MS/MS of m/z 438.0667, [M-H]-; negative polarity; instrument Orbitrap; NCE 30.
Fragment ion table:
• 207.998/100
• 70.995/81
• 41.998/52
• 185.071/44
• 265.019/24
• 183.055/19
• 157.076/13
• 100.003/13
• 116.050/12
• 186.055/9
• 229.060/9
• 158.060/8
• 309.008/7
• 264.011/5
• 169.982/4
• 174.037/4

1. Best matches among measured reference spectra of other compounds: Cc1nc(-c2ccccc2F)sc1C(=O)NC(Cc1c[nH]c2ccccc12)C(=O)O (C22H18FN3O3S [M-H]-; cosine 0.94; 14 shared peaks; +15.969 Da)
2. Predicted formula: C22H18ClN3O3S
3. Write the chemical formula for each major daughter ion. 186.055 C11H8NO2-; 157.076 C10H9N2-; 116.050 C8H6N-; 100.003 C3H2NO3-; 41.998 CNO-
4. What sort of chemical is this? Organic acids and derivatives > Carboxylic acids and derivatives > Amino acids, peptides, and analogues
5. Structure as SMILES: Cc1nc(-c2ccccc2Cl)sc1C(=O)NC(Cc1c[nH]c2ccccc12)C(=O)O
